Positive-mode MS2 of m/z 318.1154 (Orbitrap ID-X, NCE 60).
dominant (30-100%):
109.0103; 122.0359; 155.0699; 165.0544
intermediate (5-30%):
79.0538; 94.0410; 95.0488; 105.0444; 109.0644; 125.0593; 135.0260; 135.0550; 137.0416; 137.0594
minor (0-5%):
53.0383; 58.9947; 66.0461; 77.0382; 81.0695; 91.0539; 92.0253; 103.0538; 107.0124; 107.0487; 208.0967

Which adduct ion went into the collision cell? [M+H]+. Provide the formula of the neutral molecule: C17H19NO3S. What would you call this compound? 3,5-dimethoxy-N-[2-(phenylsulfanyl)ethyl]benzamide. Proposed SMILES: COc1cc(OC)cc(C(=O)NCCSc2ccccc2)c1.
